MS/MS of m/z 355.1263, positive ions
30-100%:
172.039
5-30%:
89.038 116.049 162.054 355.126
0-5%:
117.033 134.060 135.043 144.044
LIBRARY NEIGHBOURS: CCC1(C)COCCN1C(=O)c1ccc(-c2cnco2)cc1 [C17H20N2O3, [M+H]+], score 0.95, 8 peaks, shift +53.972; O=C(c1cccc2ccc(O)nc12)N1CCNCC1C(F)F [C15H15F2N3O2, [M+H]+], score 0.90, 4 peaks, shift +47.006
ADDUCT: [M+H]+
FORMULA: C17H17F3N2O3
FRAGMENTS: 172.039 C10H6NO2+; 116.049 C8H6N+; 89.038 C7H5+
SMILES: O=C(c1ccc(-c2cnco2)cc1)N1CCCC(O)(C(F)(F)F)CC1
INSTRUMENT: Orbitrap ID-X
COLLISION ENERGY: NCE 20/30/60 merged
